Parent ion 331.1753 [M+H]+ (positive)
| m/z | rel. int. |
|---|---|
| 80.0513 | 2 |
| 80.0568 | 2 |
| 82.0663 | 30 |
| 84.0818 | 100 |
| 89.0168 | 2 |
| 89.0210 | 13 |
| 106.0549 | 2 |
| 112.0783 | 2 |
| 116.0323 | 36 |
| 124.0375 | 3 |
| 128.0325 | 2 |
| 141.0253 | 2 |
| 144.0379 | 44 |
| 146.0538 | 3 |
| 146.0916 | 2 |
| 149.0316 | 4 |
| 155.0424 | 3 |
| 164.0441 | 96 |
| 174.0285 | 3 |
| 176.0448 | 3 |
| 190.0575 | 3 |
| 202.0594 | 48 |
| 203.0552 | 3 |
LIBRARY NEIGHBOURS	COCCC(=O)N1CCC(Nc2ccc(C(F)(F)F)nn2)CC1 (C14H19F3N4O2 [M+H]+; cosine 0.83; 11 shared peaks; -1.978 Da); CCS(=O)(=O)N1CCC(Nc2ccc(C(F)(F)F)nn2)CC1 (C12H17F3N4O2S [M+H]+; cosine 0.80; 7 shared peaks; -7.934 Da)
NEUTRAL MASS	330.1667
FORMULA	C15H21F3N4O
FRAGMENTS	202.0594 C8H7F3N3+, 164.0441 C5H5F3N3+, 149.0316 C5H4F3N2+, 84.0818 C5H10N+, 82.0663 C5H8N+
NAME	3-methyl-1-(4-{[6-(trifluoromethyl)pyridazin-3-yl]amino}piperidin-1-yl)butan-1-one
SMILES	O=C(CC(C)C)N1CCC(Nc2ccc(C(F)(F)F)nn2)CC1
INSTRUMENT	Bruker timsTOF Pro 2
COLLISION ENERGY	60 eV
